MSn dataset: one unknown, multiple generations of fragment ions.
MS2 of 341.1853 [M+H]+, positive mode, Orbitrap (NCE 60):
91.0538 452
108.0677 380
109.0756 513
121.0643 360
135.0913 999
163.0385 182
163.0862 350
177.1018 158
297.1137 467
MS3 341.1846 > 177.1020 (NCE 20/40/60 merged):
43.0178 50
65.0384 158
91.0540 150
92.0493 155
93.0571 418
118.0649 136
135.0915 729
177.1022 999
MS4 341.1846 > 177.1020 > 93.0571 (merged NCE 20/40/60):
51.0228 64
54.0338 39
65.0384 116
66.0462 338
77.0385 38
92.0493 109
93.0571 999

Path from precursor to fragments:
C20H25N2O3+ -(C10H12O2)-> C10H13N2O+ -(C4H6NO)-> C6H7N+
What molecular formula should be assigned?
C20H24N2O3
Elucidated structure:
CC(=O)Nc1cccc(NC(=O)C(C)Oc2ccc(C(C)C)cc2)c1
